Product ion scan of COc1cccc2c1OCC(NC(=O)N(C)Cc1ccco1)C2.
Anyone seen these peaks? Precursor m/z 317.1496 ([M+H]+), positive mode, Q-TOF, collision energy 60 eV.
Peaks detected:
| m/z | rel. int. | ion |
|---|---|---|
| 77.040 | 4 | C6H5+ |
| 79.055 | 4 | C6H7+ |
| 81.035 | 100 | C5H5O+ |
| 91.055 | 4 | C7H7+ |
| 103.055 | 20 | C8H7+ |
| 105.071 | 6 | C8H9+ |
| 119.050 | 3 | C8H7O+ |
| 135.081 | 3 | C9H11O+ |
